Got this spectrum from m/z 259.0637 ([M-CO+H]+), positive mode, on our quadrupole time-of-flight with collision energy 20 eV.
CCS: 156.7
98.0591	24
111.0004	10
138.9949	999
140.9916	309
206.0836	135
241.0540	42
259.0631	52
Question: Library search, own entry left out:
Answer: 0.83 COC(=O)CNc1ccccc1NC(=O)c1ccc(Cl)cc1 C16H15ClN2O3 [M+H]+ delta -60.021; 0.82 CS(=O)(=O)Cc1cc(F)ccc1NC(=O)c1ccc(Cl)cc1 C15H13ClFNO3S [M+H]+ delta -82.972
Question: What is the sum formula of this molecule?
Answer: C15H11ClN2O2
Question: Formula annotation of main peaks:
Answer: 241.0540 C14H10ClN2+, 206.0836 C14H10N2+, 138.9949 C7H4ClO+
Question: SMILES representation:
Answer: O=C1CN(C(=O)c2ccc(Cl)cc2)c2ccccc2N1
Question: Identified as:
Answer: 4-(4-chlorobenzoyl)-1,2,3,4-tetrahydroquinoxalin-2-one
